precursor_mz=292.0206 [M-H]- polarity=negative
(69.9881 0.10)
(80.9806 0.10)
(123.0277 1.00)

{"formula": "C14H12ClNO2S", "fragments": "123.0277 C7H7S-; 80.9806 C4HS-", "smiles": "c12sc(C(=O)Nc3ccc(O)c(Cl)c3)cc1CCC2", "instrument": "Bruker timsTOF Pro 2", "collision_energy": "60 eV", "ccs": "169.8"}
